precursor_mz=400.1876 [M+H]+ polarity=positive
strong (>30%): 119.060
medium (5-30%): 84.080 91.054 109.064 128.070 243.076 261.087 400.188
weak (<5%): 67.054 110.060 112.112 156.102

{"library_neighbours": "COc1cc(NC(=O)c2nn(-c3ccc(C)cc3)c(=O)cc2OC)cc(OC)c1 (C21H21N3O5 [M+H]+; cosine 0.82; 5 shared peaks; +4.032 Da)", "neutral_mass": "399.1794", "formula": "C21H25N3O5", "groups": "ester, amide, methoxy, benzene ring, piperidine", "smiles": "CCOC(=O)C1CCN(C(=O)c2nn(-c3ccc(C)cc3)c(=O)cc2OC)CC1", "instrument": "Orbitrap ID-X", "collision_energy": "NCE 45%"}
